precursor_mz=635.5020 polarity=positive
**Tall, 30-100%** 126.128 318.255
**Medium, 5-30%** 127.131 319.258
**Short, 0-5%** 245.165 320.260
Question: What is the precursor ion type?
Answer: [2M+H]+
Question: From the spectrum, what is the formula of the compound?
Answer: C19H31N3O
Question: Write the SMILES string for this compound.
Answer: CCN(CC)C(=O)c1ccc(NCC2CCN(CC)CC2)cc1
Question: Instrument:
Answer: Bruker timsTOF Pro 2
Question: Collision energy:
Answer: 20/40/60 eV combined
Question: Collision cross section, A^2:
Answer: 261.4
